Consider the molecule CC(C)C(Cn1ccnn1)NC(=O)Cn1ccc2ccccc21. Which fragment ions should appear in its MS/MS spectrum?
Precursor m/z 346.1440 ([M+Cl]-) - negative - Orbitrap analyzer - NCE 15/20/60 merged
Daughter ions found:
strong (>30%): 346.143 68.025 310.167
medium (5-30%): 118.029
